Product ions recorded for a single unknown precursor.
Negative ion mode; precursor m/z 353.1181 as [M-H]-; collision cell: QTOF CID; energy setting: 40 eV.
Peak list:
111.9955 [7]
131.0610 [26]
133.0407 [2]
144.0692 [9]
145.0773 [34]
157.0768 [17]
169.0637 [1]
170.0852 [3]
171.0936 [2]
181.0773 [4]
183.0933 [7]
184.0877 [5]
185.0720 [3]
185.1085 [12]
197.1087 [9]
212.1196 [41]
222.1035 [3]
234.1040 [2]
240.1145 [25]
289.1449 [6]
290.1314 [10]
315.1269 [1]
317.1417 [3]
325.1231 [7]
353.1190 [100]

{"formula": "C19H19ClN4O", "groups": "amide, benzene ring, pyridine, piperidine, imidazole, aryl chloride", "smiles": "C1(c2nc3cc(C)ccc3[nH]2)CCCN(C(=O)c2ccncc2Cl)C1"}
